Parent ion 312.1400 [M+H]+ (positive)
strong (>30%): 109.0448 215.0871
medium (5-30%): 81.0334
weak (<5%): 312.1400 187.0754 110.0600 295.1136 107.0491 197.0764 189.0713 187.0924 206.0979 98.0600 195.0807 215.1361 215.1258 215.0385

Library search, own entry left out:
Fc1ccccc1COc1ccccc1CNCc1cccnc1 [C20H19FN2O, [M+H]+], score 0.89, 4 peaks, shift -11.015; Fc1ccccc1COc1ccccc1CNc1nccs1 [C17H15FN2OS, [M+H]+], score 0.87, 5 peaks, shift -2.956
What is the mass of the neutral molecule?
311.1322
Formulas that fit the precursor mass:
C11H20ClF2N5O (+0.9 ppm), C13H24Cl2FN3 (-1.3 ppm), C13H26ClNO3S (+1.7 ppm), C19H18FNO2 (+1.8 ppm); 17 CHNOPSFCl formulas within 5 ppm
Elemental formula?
C19H18FNO2
Which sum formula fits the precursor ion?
C19H19FNO2+
Note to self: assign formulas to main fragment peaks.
215.0871 C14H12FO+; 109.0448 C7H6F+; 81.0334 C5H5O+
Compound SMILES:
Fc1ccc(COc2ccccc2CNCc2ccco2)cc1
Instrument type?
Orbitrap ID-X
Energy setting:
NCE 20
